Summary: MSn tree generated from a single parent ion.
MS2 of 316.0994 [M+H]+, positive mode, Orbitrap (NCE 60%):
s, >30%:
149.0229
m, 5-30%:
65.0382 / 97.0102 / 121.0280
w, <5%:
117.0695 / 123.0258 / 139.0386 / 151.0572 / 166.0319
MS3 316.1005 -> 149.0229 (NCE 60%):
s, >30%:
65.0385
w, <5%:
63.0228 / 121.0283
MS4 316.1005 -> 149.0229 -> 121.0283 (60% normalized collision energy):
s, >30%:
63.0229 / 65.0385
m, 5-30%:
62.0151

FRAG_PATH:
C17H18NO3S+ -(C9H13NS)-> C8H5O3+ -(CO)-> C7H5O2+
Formula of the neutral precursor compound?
C17H17NO3S
Proposed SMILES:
O=C(c1ccc2c(c1)OCO2)N1CCC(c2cccs2)CC1
